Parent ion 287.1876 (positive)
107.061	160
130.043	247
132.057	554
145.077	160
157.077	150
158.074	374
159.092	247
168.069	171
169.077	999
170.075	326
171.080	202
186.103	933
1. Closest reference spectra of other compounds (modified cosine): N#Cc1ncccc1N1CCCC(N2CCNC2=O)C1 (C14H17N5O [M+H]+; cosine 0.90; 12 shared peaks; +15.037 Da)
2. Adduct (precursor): [M+H]+
3. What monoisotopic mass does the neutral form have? 286.1794
4. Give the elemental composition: C16H22N4O
5. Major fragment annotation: 186.103 C11H12N3+, 169.077 C11H9N2+, 168.069 C11H8N2+, 159.092 C10H11N2+, 158.074 C9H8N3+, 145.077 C9H9N2+, 132.057 C7H6N3+, 107.061 C6H7N2+
6. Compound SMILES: CC1CN(C2CCN(c3cccnc3C#N)CC2)CCO1
7. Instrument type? Bruker timsTOF Pro 2
8. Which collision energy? 40 eV
9. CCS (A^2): 163.0
